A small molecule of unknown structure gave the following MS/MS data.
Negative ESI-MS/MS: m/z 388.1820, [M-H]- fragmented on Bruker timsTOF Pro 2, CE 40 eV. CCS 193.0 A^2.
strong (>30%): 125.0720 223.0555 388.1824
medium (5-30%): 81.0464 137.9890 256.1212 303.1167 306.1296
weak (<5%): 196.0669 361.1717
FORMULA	C19H27N5O2S
SMILES	Cc1cnn(C2CCCN(C(=O)Cc3csc(NC(=O)C(C)(C)C)n3)C2)c1
